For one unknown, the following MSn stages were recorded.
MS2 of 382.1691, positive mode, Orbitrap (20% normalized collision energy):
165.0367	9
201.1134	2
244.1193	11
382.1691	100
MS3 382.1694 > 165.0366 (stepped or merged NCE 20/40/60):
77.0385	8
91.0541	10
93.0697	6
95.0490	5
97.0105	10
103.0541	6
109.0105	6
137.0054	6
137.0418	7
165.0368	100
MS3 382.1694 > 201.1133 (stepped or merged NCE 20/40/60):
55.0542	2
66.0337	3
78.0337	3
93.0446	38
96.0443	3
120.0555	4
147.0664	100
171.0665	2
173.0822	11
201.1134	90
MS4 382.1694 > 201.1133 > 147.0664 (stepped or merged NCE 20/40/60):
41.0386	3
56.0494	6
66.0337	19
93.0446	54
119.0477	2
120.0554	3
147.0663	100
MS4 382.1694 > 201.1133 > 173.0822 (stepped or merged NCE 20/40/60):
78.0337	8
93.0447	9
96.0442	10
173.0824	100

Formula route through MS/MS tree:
C20H24N5OS+ -(C11H15N5)-> C9H9OS+
C20H24N5OS+ -(C9H11NOS)-> C11H13N4+ -(C4H6)-> C7H7N4+
C20H24N5OS+ -(C9H11NOS)-> C11H13N4+ -(C2H4)-> C9H9N4+
adduct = [M+H]+
formula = C20H23N5OS
smiles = O=C(NC1CCN(c2nnc3ccccn23)CC1)c1cc2c(s1)CCCC2
name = N-(1-{[1,2,4]TRIAZOLO[4,3-A]PYRIDIN-3-YL}PIPERIDIN-4-YL)-4,5,6,7-TETRAHYDRO-1-BENZOTHIOPHENE-2-CARBOXAMIDE
